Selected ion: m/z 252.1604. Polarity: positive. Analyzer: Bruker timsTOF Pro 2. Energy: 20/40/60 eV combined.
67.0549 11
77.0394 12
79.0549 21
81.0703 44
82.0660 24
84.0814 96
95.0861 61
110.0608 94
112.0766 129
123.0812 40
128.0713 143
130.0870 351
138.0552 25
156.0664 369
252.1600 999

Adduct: [M+H]+
Neutral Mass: 251.1521
Formula: C14H21NO3
Fragments: 156.0664 C7H10NO3+, 130.0870 C6H12NO2+, 128.0713 C6H10NO2+, 112.0766 C6H10NO+, 110.0608 C6H8NO+, 95.0861 C7H11+, 84.0814 C5H10N+, 81.0703 C6H9+
Smiles: O=C(O)C1CCN(C(=O)CC2=CCCCC2)CC1
